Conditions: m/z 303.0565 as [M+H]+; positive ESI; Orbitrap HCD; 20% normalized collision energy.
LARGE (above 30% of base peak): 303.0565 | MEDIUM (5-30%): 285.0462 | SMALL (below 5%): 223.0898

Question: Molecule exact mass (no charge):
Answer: 302.0490
Question: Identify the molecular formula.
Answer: C11H15N2O4PS
Question: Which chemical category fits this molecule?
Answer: Thiazoles
Question: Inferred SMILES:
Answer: CC(C)Cc1sc(N)nc1-c1ccc(P(=O)(O)O)o1
